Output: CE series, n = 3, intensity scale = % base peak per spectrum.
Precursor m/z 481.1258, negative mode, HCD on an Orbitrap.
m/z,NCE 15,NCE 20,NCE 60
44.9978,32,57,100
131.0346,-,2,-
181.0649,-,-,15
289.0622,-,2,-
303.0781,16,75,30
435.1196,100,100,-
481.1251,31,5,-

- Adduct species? [M+HCOO]-
- What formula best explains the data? C22H25ClO7
- What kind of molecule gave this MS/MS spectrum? Benzenoids > Benzene and substituted derivatives > Diphenylmethanes
- Library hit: Ertugliflozin
- Propose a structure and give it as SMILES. C1(O)C(O)C(O)C2(CO)COC1(c1ccc(Cl)c(Cc3ccc(OCC)cc3)c1)O2
